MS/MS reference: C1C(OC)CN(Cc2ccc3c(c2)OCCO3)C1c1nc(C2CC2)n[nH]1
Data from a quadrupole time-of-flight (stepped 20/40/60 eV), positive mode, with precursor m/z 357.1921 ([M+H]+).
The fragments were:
77.040 4 C6H5+
105.034 3 C7H5O+
121.066 5 C8H9O+
123.045 9 C7H7O2+
149.061 100 C9H9O2+
175.099 3 C9H11N4+
207.125 8 C10H15N4O+
357.192 30 C19H25N4O3+
CCS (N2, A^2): 187.4
